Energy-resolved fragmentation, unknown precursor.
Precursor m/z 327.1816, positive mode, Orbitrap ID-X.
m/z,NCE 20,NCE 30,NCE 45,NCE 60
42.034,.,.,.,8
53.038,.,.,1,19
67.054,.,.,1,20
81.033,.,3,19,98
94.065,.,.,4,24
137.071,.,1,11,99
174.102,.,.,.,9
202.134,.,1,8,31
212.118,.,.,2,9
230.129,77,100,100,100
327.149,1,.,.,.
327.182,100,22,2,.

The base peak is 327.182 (C18H23N4O2+) when the collision energy is low and 230.129 (C13H16N3O+) when it is high.
{"adduct": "[M+H]+", "fragments": "230.129 C13H16N3O+; 202.134 C12H16N3+; 137.071 C7H9N2O+; 94.065 C6H8N+; 81.033 C5H5O+; 67.054 C5H7+; 53.038 C4H5+", "formula": "C18H22N4O2", "smiles": "O=C(NCc1ccco1)C1CCCN(c2cc3c(nn2)CCC3)C1"}
